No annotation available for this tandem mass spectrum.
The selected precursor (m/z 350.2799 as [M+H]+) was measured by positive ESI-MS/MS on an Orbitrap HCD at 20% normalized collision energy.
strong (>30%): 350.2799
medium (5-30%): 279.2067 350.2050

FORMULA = C20H35N3O2
SMILES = CC(=O)N1CCC(CC(=O)N2CCCCC2CCN2CCCC2)CC1
NAME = 2-(1-ACETYLPIPERIDIN-4-YL)-1-{2-[2-(PYRROLIDIN-1-YL)ETHYL]PIPERIDIN-1-YL}ETHAN-1-ONE
